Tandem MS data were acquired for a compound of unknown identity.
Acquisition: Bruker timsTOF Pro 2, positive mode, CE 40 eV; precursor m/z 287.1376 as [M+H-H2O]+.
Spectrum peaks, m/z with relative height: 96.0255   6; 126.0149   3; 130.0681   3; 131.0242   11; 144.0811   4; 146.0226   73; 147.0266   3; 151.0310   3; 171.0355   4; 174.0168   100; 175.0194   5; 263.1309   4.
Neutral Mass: 304.1399
Precursor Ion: C14H18F3N2O+
Formula: C14H19F3N2O2
Smiles: CCC(C)(CNC(=O)c1cccnc1C(F)(F)F)C(C)O
